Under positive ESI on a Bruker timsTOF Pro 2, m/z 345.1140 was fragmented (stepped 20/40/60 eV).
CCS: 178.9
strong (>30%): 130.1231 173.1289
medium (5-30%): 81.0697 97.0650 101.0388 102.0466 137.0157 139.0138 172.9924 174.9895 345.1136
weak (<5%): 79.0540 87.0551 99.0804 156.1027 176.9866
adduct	[M+H]+
precursor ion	C16H23Cl2N2O2+
fragments	173.1289 C8H17N2O2+; 172.9924 C8H7Cl2+; 130.1231 C7H16NO+
formula	C16H22Cl2N2O2
rdbe	6
groups	urea; benzene ring; aryl chloride
smiles	CC(NC(=O)N(C)CC1CCCOC1)c1ccc(Cl)cc1Cl
